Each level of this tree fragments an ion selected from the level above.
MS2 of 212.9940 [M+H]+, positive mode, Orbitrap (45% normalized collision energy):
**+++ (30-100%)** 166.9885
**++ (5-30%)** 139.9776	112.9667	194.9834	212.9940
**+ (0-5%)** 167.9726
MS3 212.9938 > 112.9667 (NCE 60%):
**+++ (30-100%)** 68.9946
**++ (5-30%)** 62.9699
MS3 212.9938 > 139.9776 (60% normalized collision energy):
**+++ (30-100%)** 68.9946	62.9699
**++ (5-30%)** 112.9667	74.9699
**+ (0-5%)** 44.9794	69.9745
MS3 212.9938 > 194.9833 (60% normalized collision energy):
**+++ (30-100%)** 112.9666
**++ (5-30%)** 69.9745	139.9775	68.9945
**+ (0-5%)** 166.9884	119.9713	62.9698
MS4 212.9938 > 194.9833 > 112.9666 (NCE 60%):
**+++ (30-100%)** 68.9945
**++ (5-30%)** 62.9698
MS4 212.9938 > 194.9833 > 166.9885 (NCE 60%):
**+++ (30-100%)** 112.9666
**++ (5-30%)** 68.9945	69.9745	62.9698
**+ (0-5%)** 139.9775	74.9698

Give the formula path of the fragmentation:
C5H4F3N2O2S+ -(H2O)-> C5H2F3N2OS+ -(CO)-> C4H2F3N2S+
MolecularFormula: C5H3F3N2O2S. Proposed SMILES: Nc1nc(C(=O)O)c(C(F)(F)F)s1.
